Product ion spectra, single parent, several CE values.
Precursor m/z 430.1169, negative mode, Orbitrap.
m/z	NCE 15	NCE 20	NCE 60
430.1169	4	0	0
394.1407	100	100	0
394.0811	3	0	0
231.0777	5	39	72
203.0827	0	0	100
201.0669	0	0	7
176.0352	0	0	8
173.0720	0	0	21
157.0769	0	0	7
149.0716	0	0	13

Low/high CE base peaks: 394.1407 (C21H20N3O5-) / 203.0827 (C11H11N2O2-).
Adduct: [M+Cl]-
Fragments: 394.1407 C21H20N3O5-, 231.0777 C12H11N2O3-, 203.0827 C11H11N2O2-, 173.0720 C10H9N2O-, 149.0716 C8H9N2O-
Formula: C21H21N3O5
Smiles: n1cc(NC(=O)C2CC(=O)N(c3ccc4c(c3)OCCO4)C2)cc2c1CCOC2
